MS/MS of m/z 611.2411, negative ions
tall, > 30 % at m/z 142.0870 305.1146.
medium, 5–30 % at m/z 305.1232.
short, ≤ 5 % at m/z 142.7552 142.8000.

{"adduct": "[2M-H]-", "neutral_mass": "306.1249", "formula": "C12H22N2O5S", "groups": "carboxylic acid, sulfone, urea, piperidine", "smiles": "CC1CCN(C(=O)NCC(C)S(C)(=O)=O)CC1C(=O)O", "instrument": "Bruker timsTOF Pro 2", "collision_energy": "40 eV", "ccs": "246.3"}
